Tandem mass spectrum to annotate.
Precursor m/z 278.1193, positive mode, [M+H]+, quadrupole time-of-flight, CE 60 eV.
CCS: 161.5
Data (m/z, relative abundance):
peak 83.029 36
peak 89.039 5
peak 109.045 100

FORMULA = C15H16FNO3
SMILES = C1CC1N(Cc1cccc(F)c1)C(=O)C1CC1C(=O)O
